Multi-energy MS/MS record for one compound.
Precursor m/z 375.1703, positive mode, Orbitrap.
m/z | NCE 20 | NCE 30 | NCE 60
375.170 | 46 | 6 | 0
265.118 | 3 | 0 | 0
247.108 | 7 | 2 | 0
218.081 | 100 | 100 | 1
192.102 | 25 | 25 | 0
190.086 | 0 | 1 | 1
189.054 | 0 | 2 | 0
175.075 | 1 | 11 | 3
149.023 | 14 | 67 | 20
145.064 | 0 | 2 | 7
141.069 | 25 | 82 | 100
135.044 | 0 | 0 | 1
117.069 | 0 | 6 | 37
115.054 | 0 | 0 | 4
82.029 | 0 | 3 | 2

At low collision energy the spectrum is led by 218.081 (C12H12NO3+); at high energy, 141.069 (C11H9+) takes over.
What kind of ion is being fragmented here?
[M+H]+
Note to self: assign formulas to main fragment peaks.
218.081 C12H12NO3+; 192.102 C11H14NO2+; 175.075 C11H11O2+; 141.069 C11H9+; 117.069 C9H9+
Which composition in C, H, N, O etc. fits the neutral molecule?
C23H22N2O3
2D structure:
O=C(NCc1cccc2ccccc12)N1CCC(c2ccc3c(c2)OCO3)C1
